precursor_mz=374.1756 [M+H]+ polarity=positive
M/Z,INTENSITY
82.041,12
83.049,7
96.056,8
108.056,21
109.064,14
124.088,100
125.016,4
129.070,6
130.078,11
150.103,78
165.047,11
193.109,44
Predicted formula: C19H24ClN5O
Determine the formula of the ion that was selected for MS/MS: C19H25ClN5O+
Structure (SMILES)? CC(NC(=O)NC1CCCc2ccc(Cl)cc21)c1nnc2n1CCCC2
MS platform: Bruker timsTOF Pro 2
Energy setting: 60 eV
Collision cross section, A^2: 184.4
